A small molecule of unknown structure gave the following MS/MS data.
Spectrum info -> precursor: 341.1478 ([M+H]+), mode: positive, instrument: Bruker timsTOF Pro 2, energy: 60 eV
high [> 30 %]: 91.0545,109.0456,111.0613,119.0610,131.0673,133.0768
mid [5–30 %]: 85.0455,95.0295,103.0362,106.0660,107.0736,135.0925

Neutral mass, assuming [M+H]+: 341.1478 - 1.0073 = 340.1405 Da.
Accurate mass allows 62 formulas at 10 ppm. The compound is C17H19F3N2O2 (+1.9 ppm, 8 rings plus double bonds).
The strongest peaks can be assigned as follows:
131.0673 C7H9F2+, loss of C10H11FN2O2
103.0362 C5H5F2+, loss of C12H15FN2O2
91.0545 C7H7+, loss of C10H13F3N2O2
85.0455 C5H6F+, loss of C12H14F2N2O2
These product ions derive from CN1C(=O)CN(C(=O)C2CCCC(C(F)(F)F)C2)c2ccccc21, molecular formula C17H19F3N2O2.
